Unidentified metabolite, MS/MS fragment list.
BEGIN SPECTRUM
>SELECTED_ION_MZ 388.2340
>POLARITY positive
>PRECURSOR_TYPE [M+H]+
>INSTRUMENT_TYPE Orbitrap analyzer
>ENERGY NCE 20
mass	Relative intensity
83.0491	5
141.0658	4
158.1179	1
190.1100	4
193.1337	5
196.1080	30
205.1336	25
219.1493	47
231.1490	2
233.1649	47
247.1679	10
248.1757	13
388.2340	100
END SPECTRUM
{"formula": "C20H29N5O3", "groups": "methoxy, tertiary amine, aniline nitrogen, benzene ring, piperazine, pyrimidine", "name": "urapidil", "smiles": "COc1ccccc1N1CCN(CCCNc2cc(=O)n(C)c(=O)n2C)CC1"}
